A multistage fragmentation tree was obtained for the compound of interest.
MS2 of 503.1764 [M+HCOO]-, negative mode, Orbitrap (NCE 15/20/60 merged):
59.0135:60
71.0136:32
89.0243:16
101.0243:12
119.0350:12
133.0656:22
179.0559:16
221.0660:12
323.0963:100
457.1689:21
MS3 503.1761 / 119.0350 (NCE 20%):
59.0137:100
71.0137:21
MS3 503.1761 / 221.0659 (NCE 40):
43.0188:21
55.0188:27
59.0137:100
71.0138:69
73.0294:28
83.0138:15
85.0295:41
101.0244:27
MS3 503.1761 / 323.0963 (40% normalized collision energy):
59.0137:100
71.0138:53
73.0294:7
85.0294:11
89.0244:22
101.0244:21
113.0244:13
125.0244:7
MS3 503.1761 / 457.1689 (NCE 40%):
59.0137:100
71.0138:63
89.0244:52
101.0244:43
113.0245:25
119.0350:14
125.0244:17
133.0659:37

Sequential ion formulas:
C22H31O13-, minus C18H24O9 gives C4H7O4-
C22H31O13-, minus C14H18O6 gives C8H13O7-
C22H31O13-, minus C10H12O3 gives C12H19O10-
C22H31O13-, minus CH2O2 gives C21H29O11-
1. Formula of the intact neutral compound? C21H30O11
2. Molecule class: Organooxygen compounds / Carbohydrates and carbohydrate conjugates
3. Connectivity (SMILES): C=CCc1ccc(OC2OC(COC3OC(CO)C(O)C(O)C3O)C(O)C(O)C2O)cc1
